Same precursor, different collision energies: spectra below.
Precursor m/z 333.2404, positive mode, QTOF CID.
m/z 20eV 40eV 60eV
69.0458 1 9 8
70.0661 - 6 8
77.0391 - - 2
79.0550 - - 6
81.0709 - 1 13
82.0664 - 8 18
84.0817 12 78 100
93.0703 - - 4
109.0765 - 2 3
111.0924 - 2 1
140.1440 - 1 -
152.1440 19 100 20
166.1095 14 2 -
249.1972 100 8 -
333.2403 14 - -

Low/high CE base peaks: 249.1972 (C15H25N2O+) / 84.0817 (C5H10N+).
1. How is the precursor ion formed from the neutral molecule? [M+H]+
2. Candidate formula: C17H28N6O
3. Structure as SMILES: Cn1nnnc1CN1CCCC1C(=O)N1CCCC1C1CCCC1
4. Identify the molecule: 5-{[(2S)-2-(2-cyclopentylpyrrolidine-1-carbonyl)pyrrolidin-1-yl]methyl}-1-methyl-1H-1,2,3,4-tetrazole
